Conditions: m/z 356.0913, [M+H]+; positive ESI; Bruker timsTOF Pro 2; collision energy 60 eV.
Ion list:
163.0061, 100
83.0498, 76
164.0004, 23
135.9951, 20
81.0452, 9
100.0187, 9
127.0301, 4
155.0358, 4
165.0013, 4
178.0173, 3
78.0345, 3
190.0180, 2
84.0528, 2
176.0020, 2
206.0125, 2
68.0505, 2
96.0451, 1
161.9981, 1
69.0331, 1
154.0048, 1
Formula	C17H14ClN5O2
Smiles	N#Cc1cc(-c2nnc(C3OCCC3Cn3cccn3)o2)ccc1Cl
